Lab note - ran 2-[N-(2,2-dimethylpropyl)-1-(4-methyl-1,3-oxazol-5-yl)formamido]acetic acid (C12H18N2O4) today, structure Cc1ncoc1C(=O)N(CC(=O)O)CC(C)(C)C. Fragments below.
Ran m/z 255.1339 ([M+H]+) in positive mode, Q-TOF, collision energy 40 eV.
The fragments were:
strong (>30%): 82.0294 110.0241
weak (<5%): 100.1129 128.0351 139.0506
CCS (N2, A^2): 154.7
